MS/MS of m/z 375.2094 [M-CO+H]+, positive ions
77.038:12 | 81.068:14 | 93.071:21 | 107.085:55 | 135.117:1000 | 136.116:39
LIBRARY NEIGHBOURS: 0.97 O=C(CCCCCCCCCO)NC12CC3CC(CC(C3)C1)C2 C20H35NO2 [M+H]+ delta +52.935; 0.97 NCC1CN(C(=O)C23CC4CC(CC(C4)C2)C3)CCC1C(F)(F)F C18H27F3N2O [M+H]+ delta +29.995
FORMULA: C22H30N2O3S
PRECURSOR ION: C21H31N2O2S+
GROUPS: amide, sulfonamide, benzene ring, piperazine
SMILES: N1(C(=O)C23CC4CC(CC(C4)C2)C3)CCN(S(=O)(=O)Cc2ccccc2)CC1
INSTRUMENT: Bruker timsTOF Pro 2
COLLISION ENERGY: 40 eV
CCS: 188.1
